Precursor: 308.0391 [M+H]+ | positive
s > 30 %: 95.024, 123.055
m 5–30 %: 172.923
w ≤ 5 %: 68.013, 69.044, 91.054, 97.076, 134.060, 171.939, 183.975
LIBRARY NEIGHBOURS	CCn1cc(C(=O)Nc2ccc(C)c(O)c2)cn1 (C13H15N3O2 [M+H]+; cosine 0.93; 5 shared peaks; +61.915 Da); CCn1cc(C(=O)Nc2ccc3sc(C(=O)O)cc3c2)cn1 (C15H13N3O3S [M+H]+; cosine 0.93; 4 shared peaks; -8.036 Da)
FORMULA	C13H14BrN3O
GROUPS	amide; benzene ring; pyrazole; aryl bromide
SMILES	c1c(NC(=O)c2cnn(CC)c2)ccc(Br)c1C
INSTRUMENT	Orbitrap ID-X
COLLISION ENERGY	60% (normalized)
